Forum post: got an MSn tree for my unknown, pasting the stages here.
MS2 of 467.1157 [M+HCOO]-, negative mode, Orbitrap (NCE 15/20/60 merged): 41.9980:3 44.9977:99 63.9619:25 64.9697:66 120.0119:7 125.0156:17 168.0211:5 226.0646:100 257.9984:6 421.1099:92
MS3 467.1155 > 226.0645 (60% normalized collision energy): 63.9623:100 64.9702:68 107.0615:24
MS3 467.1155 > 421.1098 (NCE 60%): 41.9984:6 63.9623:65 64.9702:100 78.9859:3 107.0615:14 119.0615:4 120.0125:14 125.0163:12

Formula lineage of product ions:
C20H24ClN4O5S- -(CH2O2)-> C19H22ClN4O3S-
{"formula": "C19H23ClN4O3S", "smiles": "C1CN(S(=O)(=O)CCNC(=O)Cc2ccccc2Cl)CCN1c1ccccn1"}
